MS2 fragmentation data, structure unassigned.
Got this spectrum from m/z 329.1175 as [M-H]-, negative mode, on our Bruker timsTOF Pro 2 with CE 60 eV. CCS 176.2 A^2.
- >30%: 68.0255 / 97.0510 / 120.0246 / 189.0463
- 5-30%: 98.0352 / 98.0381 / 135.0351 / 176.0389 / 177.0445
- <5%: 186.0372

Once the [M-H]- adduct is accounted for, M = 329.1175 + 1.0073 = 330.1248 Da.
Mass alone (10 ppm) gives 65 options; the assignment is C15H15FN6O2, error +2.2 ppm, RDBE 11.
Major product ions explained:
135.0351 C7H4FN2-, loss of C8H10N4O2
97.0510 C3H5N4-, loss of C12H9FN2O2
68.0255 C2H2N3-, loss of C13H12FN3O2
Likely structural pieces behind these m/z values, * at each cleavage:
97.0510 *NCc1c[nH]nn1
68.0255 *c1c[nH]nn1
The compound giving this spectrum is 4-[3-(4-fluorophenyl)-1,2,4-oxadiazol-5-yl]-N-[(1H-1,2,3-triazol-4-yl)methyl]butanamide, C15H15FN6O2, SMILES O=C(CCCc1nc(-c2ccc(F)cc2)no1)NCc1c[nH]nn1.
